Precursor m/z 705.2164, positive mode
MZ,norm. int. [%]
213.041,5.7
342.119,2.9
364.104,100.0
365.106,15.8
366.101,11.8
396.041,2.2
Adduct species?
[2M+Na]+
Neutral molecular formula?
C15H20ClN3O4
Instrument:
Bruker timsTOF Pro 2
CE:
40 eV
CCS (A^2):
242.7
